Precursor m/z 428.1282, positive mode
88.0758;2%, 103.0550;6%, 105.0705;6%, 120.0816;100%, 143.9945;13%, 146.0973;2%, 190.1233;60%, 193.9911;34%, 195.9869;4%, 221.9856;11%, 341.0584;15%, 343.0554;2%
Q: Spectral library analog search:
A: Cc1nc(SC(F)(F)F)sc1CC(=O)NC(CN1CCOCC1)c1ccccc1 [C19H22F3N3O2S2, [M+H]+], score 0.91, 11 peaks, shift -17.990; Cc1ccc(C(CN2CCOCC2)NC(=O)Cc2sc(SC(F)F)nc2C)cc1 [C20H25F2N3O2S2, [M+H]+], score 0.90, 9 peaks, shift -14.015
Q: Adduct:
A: [M+H]+
Q: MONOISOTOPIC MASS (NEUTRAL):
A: 427.1200
Q: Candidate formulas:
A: C21H18F5NO3 (+0.6 ppm), C19H23F2N3O2S2 (+2.2 ppm), C13H22FN5O8S (+8.5 ppm); 219 CHNOPSFCl formulas within 10 ppm
Q: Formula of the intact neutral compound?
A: C19H23F2N3O2S2
Q: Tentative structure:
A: Cc1nc(SC(F)F)sc1CC(=O)NC(CN1CCOCC1)c1ccccc1
Q: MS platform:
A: Bruker timsTOF Pro 2
Q: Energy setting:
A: 40 eV
Q: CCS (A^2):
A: 196.8
